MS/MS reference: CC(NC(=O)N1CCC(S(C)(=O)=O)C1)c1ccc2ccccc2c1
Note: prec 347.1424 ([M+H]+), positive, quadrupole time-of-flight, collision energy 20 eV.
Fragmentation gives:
m/z 150.0591|48[C5H12NO2S+] 155.0860|100[C12H11+] 176.0381|32[C6H10NO3S+] 193.0649|34 219.0806|8 347.1436|15[C18H23N2O3S+].
